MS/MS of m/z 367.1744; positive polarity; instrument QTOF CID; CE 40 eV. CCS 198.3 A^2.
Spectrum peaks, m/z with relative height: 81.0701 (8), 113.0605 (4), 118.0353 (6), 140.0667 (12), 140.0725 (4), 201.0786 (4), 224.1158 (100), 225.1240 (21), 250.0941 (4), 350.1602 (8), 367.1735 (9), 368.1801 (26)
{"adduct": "[M+Na]+", "candidate_formulas": "C18H24N4O3 (+1.0 ppm), C11H30ClN6O2P (-1.3 ppm), C12H30Cl2N6O (-1.8 ppm), C17H29ClN2O3 (-4.3 ppm), C16H31F3S2 (+9.4 ppm); 43 CHNOPSFCl formulas within 10 ppm", "formula": "C18H24N4O3", "smiles": "C1CC(O)(CNC(=O)Nc2cc(C)n(-c3cc(C)cc(C)c3)n2)CO1"}
